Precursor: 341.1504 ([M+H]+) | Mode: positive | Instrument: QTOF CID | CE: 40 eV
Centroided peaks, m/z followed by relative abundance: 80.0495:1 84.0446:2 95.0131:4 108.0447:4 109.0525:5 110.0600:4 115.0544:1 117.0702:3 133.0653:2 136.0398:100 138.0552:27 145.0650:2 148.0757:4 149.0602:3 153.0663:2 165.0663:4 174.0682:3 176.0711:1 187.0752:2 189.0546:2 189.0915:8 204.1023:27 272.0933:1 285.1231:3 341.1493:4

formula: C19H20N2O4
smiles: Cn1cc(C(=O)N2CCCC2c2cccc3c2OCCO3)ccc1=O
name: 5-[2-(2,3-dihydro-1,4-benzodioxin-5-yl)pyrrolidine-1-carbonyl]-1-methyl-1,2-dihydropyridin-2-one
